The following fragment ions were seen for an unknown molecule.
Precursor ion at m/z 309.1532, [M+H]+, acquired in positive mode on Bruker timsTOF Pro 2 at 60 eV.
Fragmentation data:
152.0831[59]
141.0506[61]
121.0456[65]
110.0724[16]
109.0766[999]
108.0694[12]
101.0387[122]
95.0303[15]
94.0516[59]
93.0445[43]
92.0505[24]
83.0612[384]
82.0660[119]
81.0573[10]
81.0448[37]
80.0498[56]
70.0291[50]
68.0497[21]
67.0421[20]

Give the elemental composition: C15H18F2N4O
What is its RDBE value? 8
What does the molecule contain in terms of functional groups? urea, benzene ring, pyrazole, aryl fluoride
Identify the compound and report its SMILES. CC(NC(=O)NCCc1ccc(F)cc1F)c1cnn(C)c1
Can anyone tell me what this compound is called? 1-[2-(2,4-difluorophenyl)ethyl]-3-[1-(1-methyl-1H-pyrazol-4-yl)ethyl]urea
